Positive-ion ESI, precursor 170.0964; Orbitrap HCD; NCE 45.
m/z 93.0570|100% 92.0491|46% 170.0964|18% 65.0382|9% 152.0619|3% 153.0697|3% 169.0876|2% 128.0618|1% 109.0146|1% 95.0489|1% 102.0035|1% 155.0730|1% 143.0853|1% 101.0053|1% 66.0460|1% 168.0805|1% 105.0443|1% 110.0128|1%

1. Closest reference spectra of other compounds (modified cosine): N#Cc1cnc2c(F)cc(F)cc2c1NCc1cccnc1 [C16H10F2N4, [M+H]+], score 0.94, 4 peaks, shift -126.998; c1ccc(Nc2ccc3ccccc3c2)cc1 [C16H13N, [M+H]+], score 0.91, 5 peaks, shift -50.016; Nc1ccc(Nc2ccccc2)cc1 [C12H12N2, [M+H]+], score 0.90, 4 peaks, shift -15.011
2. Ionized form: [M+H]+
3. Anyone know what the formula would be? C12H11N
4. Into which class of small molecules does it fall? Benzenoids / Benzene and substituted derivatives
5. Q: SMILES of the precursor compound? c1ccc(Nc2ccccc2)cc1
6. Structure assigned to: Diphenylamine
